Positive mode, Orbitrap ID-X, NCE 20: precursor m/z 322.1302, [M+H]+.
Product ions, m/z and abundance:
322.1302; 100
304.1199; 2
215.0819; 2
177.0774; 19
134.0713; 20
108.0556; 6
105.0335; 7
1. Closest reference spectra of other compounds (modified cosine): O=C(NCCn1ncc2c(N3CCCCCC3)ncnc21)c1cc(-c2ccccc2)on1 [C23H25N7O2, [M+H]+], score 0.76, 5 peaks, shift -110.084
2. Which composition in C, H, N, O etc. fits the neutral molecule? C17H15N5O2
3. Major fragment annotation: 177.0774 C8H9N4O+; 134.0713 C7H8N3+; 108.0556 C5H6N3+
4. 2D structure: O=C(NC1CN(c2cnccn2)C1)c1cc(-c2ccccc2)on1
